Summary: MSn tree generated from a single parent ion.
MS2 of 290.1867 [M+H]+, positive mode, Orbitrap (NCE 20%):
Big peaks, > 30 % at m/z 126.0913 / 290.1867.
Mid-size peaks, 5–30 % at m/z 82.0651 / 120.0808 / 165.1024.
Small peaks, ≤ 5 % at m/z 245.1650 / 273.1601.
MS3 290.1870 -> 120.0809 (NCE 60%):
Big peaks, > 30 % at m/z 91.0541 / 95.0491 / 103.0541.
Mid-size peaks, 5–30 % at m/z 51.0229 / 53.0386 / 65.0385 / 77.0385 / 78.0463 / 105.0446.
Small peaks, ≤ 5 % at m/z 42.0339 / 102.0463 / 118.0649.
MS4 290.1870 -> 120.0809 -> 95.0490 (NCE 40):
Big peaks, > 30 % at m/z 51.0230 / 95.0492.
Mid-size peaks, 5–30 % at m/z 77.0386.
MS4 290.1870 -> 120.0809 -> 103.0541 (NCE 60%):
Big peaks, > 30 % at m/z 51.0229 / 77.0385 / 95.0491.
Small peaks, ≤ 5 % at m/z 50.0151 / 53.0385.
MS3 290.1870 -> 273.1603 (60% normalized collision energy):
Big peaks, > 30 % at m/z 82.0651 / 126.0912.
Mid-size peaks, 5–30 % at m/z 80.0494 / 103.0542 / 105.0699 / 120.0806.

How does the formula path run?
C16H24N3O2+ -(C8H14N2O2)-> C8H10N+ -(H3N)-> C8H7+
C16H24N3O2+ -(H3N)-> C16H21N2O2+
Formula: C16H23N3O2
Smiles: NC(=O)C(Cc1ccccc1)NC(=O)CCC1CCNC1
